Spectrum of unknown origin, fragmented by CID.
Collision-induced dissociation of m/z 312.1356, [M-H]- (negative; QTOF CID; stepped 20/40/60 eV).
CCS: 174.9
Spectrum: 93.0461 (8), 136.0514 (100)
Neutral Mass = 313.1426
Precursor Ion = C17H18N3O3-
Fragments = 136.0514 C6H6N3O-; 93.0461 C5H5N2-
Formula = C17H19N3O3
Rdbe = 10
Groups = carboxylic acid, amide, benzene ring
Smiles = CCC(CNC(=O)c1cnnc(C)c1)(C(=O)O)c1ccccc1
